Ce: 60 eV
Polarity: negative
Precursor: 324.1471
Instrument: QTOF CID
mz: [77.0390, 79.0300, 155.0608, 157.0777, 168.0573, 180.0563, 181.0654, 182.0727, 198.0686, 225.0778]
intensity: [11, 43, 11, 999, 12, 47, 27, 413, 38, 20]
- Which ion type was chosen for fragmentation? [M-H]-
- Which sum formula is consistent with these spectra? C17H19N5O2
- Identify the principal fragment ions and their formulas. 157.0777 C10H9N2-; 79.0300 C4H3N2-
- Unsaturation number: 11
- Moieties: amide, benzene ring, pyrazole
- Tentative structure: CC(=O)NC(C)(C)c1noc(-c2[nH]nc(-c3ccccc3)c2C)n1
